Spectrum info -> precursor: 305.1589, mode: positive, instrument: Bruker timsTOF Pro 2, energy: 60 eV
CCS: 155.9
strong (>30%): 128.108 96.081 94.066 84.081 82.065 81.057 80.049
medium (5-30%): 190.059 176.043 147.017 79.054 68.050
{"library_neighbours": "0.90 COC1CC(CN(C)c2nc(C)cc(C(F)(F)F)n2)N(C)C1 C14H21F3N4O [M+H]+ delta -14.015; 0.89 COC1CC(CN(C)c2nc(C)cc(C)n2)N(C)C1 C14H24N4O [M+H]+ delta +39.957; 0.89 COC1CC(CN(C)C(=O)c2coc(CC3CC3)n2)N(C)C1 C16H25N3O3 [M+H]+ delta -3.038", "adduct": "[M+H]+", "formula": "C13H19F3N4O", "smiles": "COC1CC(CN(C)c2nccc(C(F)(F)F)n2)N(C)C1"}
